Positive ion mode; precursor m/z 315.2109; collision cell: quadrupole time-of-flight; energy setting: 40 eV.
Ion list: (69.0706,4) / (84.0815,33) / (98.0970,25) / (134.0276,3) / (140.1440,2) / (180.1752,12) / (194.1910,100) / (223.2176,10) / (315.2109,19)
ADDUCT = [M+H]+
FORMULA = C16H30N2O2S
SMILES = O=S1(=O)CCCN1C1CCCN(CCCC2CCCC2)C1
